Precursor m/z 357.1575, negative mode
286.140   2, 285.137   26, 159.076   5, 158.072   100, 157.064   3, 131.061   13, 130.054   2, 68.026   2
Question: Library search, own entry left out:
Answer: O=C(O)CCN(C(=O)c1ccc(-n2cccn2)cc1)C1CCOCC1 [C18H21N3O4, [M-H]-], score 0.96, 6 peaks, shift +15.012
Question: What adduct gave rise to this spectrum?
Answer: [M-H]-
Question: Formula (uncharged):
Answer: C18H22N4O4
Question: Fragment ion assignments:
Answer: 285.137 C15H17N4O2-; 158.072 C9H8N3-
Question: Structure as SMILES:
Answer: Cc1cc(-n2cncn2)ccc1C(=O)N(CCC(=O)O)C1CCOCC1
Question: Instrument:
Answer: Bruker timsTOF Pro 2
Question: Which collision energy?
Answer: 40 eV
Question: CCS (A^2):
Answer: 190.8
